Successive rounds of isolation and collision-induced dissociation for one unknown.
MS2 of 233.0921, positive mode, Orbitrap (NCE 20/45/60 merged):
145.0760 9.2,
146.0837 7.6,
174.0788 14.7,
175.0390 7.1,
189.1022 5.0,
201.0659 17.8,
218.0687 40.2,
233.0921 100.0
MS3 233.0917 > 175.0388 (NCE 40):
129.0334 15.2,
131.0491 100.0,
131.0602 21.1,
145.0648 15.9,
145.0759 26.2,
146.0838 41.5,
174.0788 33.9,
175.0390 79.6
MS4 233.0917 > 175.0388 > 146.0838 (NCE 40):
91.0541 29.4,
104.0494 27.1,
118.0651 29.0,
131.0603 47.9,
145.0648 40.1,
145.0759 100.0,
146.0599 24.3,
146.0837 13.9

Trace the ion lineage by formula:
C12H13N2O3+ -(C2H6N2)-> C10H7O3+
1. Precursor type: [M+H]+
2. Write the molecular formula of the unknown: C12H12N2O3
3. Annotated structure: COc1ccc(C(=O)O)cc1-c1ccn(C)n1
